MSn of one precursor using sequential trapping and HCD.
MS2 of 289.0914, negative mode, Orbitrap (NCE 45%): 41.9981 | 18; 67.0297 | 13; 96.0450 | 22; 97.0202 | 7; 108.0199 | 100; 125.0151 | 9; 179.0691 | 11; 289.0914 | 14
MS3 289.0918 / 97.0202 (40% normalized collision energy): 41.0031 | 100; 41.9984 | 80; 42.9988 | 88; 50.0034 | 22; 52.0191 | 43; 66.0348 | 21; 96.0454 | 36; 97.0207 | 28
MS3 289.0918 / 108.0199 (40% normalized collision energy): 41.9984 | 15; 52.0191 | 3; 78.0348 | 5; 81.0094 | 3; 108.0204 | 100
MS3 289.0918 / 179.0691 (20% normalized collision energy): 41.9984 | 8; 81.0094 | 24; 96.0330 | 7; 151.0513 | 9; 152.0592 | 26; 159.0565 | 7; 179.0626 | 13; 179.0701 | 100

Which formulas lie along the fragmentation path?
C11H12F3N4O2-, minus C7H10F3NO gives C4H2N3O-
{"adduct": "[M-H]-", "formula": "C11H13F3N4O2", "smiles": "O=C1CCCC(C(=O)Nc2cnn(CC(F)(F)F)c2)N1"}
